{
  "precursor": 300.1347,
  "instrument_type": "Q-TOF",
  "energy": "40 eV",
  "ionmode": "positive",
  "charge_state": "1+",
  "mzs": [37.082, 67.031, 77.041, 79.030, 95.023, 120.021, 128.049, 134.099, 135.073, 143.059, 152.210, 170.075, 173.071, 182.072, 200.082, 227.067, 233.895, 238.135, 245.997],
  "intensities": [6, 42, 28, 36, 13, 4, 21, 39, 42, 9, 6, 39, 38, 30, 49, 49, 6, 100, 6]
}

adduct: [M+H]+
formula: C16H17N3O3
smiles: CC(C)(C)c1ccc(NC(=O)c2cnc(C(=O)O)cn2)cc1
